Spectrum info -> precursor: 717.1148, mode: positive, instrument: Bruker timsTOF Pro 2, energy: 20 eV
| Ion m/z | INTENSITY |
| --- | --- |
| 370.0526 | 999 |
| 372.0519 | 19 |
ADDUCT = [2M+Na]+
FORMULA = C17H14FNO4S
PRECURSOR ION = C34H28F2N2NaO8S2+
